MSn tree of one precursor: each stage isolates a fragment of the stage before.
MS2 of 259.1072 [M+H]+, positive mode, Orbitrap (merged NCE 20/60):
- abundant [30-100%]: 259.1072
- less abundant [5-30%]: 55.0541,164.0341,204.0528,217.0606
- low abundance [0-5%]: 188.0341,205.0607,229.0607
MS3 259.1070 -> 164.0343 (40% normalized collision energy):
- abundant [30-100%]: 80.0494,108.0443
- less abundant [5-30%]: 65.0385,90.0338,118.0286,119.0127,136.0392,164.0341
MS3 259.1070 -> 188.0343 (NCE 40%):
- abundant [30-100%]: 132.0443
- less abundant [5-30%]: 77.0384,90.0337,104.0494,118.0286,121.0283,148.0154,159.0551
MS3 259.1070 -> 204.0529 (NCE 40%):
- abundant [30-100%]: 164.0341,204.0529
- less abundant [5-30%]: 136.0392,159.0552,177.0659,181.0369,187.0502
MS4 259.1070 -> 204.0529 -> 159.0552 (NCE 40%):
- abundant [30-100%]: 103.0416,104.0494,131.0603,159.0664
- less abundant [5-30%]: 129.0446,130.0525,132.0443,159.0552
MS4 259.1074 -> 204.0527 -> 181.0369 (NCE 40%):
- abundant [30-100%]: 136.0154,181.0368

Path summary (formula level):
C14H15N2O3+ -(C4H9N)-> C10H6NO3+
C14H15N2O3+ -(C4H7)-> C10H8N2O3+ -(CHO2)-> C9H7N2O+
1. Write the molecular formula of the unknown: C14H14N2O3
2. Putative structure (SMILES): O=C(O)c1ccc2c(=O)n3c(nc2c1)CCCCC3
